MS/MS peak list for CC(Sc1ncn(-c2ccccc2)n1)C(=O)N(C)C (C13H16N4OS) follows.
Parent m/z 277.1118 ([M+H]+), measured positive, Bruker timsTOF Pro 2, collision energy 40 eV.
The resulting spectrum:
S (over 30%): [204.0597]
M (5 to 30%): [72.0823,146.0718,178.0442,232.0545]
W (up to 5%): [100.0765,104.0511,119.0610,136.0226,177.0489]
